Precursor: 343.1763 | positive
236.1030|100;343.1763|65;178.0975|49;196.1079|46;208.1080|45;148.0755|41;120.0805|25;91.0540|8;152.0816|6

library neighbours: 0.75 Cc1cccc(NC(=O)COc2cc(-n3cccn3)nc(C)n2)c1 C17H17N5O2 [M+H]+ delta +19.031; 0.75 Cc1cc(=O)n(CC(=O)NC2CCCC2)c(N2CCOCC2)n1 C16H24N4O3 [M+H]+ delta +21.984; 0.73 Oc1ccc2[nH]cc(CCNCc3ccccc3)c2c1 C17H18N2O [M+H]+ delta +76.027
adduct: [M+H]+
formula: C18H22N4O3
class: Anilides
smiles: Cc1cc(=O)n(CC(=O)N(C)c2ccccc2)c(N2CCOCC2)n1
name: N-METHYL-2-[4-METHYL-2-(MORPHOLIN-4-YL)-6-OXO-1,6-DIHYDROPYRIMIDIN-1-YL]-N-PHENYLACETAMIDE
instrument: Orbitrap ID-X
collision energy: NCE 30%
